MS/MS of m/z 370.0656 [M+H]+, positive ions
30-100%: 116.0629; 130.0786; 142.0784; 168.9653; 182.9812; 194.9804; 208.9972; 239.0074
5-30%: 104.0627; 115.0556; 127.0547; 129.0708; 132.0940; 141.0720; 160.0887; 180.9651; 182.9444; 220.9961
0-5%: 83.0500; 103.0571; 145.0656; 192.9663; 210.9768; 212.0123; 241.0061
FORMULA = C16H20BrNO4
SMILES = CN(CCC(=O)O)C(=O)C1(c2cccc(Br)c2)CCOCC1
INSTRUMENT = Bruker timsTOF Pro 2
COLLISION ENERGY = 40 eV
CCS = 172.3
